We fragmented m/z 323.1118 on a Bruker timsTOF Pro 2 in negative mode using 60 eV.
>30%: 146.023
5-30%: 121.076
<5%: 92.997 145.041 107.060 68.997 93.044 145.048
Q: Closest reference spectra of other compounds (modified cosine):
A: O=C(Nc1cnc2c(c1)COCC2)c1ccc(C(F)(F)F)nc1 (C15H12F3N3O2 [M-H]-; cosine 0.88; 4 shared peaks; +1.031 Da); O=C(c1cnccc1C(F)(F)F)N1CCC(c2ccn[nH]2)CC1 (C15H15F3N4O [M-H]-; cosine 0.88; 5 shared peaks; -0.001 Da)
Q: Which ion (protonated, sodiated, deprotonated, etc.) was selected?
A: [M-H]-
Q: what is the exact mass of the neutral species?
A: 324.1198
Q: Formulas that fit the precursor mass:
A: C7H19F3N6O3S (-0.2 ppm), C15H15F3N4O (-2.2 ppm), C14H25ClO4S (+8.9 ppm); 58 CHNOPSFCl formulas within 10 ppm
Q: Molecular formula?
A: C15H15F3N4O
Q: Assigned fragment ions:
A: 146.023 C6H3F3N-; 145.041 C8H5N2O-; 121.076 C7H9N2-; 107.060 C6H7N2-
Q: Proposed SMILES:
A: O=C(c1cccnc1C(F)(F)F)N1CCC(c2ncc[nH]2)CC1
